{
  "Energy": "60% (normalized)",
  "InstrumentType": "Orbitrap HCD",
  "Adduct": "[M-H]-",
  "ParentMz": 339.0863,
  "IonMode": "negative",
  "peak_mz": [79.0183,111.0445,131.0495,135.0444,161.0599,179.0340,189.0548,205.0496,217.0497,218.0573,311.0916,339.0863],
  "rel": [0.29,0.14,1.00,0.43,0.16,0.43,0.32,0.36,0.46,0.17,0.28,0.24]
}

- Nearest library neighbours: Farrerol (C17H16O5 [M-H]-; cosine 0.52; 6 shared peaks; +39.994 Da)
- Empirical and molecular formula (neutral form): C19H16O6
- Precursor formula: C19H15O6-
- To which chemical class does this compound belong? Phenylpropanoids and polyketides / Homoisoflavonoids
- Biosynthetic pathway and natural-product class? Polyketides > Chromanes
- Which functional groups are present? phenol, benzene ring
- What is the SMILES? Cc1c(O)c(C)c2occ(Cc3ccc4c(c3)OCO4)c(=O)c2c1O
- Putative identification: Methylophiopogonone A
- Which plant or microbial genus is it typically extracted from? Ophiopogon
